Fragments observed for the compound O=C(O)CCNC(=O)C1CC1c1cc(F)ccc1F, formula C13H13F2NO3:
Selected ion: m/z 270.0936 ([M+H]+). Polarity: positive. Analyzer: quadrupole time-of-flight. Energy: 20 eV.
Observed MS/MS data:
90.0556 2% C3H8NO2+, 153.0516 12% C9H7F2+, 181.0465 100% C10H7F2O+, 210.0733 7% C11H10F2NO+, 252.0837 13% C13H12F2NO2+
Ion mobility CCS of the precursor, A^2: 159.9
